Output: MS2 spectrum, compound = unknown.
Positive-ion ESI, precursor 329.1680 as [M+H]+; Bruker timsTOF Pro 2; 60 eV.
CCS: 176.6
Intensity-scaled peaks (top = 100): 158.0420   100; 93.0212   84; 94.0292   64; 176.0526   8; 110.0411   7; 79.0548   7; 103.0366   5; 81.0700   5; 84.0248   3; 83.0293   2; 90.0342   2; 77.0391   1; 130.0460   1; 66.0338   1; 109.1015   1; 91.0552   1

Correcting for [M+H]+, the parent compound comes out at 329.1680 - 1.0073 = 328.1607 Da.
Formula: C16H22F2N2O3, +2.7 ppm, RDBE 6 (one of 43 candidates at 10 ppm).
The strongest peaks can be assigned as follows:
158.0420 C7H6F2NO+, loss of C9H17NO2
94.0292 C5H4NO+, loss of C11H19F2NO2
93.0212 C5H3NO+, loss of C11H20F2NO2
81.0700 C6H9+, loss of C10H14F2N2O3
79.0548 C6H7+, loss of C10H16F2N2O3
Correct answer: CC1CC(CCNC(=O)c2cccc(OCC(F)F)n2)CCO1 with formula C16H22F2N2O3
